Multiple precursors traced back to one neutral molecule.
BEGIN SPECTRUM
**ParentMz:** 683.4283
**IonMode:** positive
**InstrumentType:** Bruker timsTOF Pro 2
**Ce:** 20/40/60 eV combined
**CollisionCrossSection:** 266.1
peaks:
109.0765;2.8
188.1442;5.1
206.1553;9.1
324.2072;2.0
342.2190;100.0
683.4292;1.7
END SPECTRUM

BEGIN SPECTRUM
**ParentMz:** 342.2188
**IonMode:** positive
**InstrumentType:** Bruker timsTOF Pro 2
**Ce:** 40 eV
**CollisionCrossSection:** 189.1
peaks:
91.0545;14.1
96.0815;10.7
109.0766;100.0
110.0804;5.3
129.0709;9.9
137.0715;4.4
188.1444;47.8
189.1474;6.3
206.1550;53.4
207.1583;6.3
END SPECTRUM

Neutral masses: 341.2105 from 683.4283 as [2M+H]+; 341.2115 from 342.2188 as [M+H]+.
{"formula": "C20H27N3O2", "fragments": "from the [2M+H]+ precursor, 342.2190 C20H28N3O2+, 206.1553 C13H20NO+, 188.1442 C13H18N+", "smiles": "Cc1n[nH]c(C)c1CC(=O)N1CCCC(CO)(Cc2ccccc2)C1"}
